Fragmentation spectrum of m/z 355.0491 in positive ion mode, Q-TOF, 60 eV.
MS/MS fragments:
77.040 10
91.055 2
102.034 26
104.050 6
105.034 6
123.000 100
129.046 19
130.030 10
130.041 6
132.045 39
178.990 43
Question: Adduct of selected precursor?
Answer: [M+H-H2O]+
Question: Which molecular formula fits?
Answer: C18H13ClN2O5
Question: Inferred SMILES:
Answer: NC(=O)c1ccccc1NC(=O)COC(=O)c1cc2cc(Cl)ccc2o1
